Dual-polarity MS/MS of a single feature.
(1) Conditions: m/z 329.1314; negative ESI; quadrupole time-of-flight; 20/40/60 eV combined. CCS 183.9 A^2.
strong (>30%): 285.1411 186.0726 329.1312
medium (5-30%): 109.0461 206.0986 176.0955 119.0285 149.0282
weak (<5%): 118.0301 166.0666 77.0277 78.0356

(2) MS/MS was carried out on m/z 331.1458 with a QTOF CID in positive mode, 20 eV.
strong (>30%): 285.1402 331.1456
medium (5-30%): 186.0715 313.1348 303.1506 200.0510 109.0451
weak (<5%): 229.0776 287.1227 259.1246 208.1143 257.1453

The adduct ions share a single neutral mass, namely 330.1387 from 329.1314 as [M-H]-; 330.1385 from 331.1458 as [M+H]+.
- Molecular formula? C18H19FN2O3
- Which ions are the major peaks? from the [M-H]- precursor, 285.1411 C17H18FN2O-, 206.0986 C12H13FNO-, 176.0955 C10H12N2O-, 119.0285 C8H4F-, 109.0461 C7H6F-
- Predicted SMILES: CC(C)CN(Cc1ccccc1F)C(=O)c1cc(C(=O)O)ccn1
